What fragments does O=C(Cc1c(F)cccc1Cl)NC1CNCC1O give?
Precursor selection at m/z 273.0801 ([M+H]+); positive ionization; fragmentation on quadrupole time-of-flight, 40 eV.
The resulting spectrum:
#1 68.0499 17
#2 85.0762 5
#3 86.0603 13
#4 103.0871 23
#5 143.0066 100
#6 188.0283 4
